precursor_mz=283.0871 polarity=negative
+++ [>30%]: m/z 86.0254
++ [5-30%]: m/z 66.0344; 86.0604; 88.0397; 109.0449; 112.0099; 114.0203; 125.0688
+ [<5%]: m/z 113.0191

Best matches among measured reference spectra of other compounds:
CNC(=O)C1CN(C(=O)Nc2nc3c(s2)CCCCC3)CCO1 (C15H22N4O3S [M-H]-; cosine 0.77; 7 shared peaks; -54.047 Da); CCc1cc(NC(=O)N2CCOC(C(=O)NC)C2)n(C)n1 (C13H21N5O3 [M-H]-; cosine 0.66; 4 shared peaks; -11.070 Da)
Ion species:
[M-H]-
Candidate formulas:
C11H16N4O3S (+0.2 ppm), C8H17FN4O4S (-3.8 ppm), C11H13FN4O4 (+8.1 ppm); 34 CHNOPSFCl formulas within 10 ppm
Elemental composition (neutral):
C11H16N4O3S
Identify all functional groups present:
amide; urea; morpholine; thiazole
Candidate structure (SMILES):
CNC(=O)C1CN(C(=O)Nc2nc(C)cs2)CCO1
Instrument:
Bruker timsTOF Pro 2
Which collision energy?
60 eV
Collision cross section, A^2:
163.1
